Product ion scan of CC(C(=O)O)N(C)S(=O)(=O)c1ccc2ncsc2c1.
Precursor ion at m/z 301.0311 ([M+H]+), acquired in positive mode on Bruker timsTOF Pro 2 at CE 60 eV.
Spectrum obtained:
91.0417	6
108.0029	15
134.0066	5
135.0143	100
137.0101	6
163.0333	3
Ion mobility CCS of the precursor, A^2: 165.4
